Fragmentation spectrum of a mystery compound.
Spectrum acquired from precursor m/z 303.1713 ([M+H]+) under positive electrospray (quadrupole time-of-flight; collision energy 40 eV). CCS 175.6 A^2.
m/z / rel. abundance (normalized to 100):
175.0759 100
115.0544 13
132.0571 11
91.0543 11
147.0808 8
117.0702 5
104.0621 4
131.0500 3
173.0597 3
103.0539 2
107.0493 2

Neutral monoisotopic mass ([M+H]+): 303.1713 - 1.0073 = 302.1640 Da
22 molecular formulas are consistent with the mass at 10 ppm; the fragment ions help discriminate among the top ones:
C10H22N8OS +1.0 ppm, 89%
C8H24FN6O3P +2.9 ppm, 84%
C17H22N2O3 +3.2 ppm, 100%
C12H23ClN6O +6.1 ppm, 76%
C10H19FN8O2 +8.4 ppm, 90%
C17H22N2O3 was retained as the molecular formula: +3.2 ppm, RDBE 8, best fragment agreement.
Here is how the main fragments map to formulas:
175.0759 C11H11O2+, loss of C6H12N2O
147.0808 C10H11O+, loss of C7H12N2O2
132.0571 C9H8O+, loss of C8H15N2O2
131.0500 C9H7O+, loss of C8H16N2O2
117.0702 C9H9+, loss of C8H14N2O3
115.0544 C9H7+, loss of C8H16N2O3
104.0621 C8H8+, loss of C9H15N2O3
91.0543 C7H7+, loss of C10H16N2O3; benzyl/tropylium
Portions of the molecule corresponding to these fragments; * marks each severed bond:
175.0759 *C(=O)c1ccc(OC)c(C2CC2)c1
147.0808 *c1ccc(OC)c(C2CC2)c1
132.0571 *Oc1ccc(*)cc1C1CC1
131.0500 *Oc1ccc(*)cc1C1CC1
Annotation: COc1ccc(C(=O)N2CC(C)C(C(N)=O)C2)cc1C1CC1, C17H22N2O3
